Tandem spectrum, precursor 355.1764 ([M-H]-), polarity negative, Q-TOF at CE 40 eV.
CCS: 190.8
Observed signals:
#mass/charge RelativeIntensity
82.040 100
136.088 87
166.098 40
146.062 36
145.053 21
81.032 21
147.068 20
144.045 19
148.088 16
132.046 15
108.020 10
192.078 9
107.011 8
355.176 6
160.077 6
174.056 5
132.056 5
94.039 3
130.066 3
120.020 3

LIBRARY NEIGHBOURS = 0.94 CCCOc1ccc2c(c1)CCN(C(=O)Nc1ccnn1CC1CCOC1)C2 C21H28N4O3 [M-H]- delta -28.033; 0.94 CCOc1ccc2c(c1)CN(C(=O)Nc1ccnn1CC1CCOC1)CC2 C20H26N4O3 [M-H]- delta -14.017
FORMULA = C19H24N4O3
GROUPS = methoxy; urea; benzene ring; pyrazole
SMILES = COc1cccc2c1CCN(C(=O)Nc1ccnn1CC1CCOC1)C2
